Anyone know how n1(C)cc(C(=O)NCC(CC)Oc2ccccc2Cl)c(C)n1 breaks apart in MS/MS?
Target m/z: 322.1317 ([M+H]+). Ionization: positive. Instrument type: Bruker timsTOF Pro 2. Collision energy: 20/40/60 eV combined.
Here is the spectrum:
82.0287:4 95.0609:2[C5H7N2+] 96.0687:5[C5H8N2+] 97.0763:4[C5H9N2+] 123.0558:100[C6H7N2O+] 139.0745:3 180.1133:3[C9H14N3O+] 194.1292:11[C10H16N3O+] 322.1323:23[C16H21ClN3O2+]
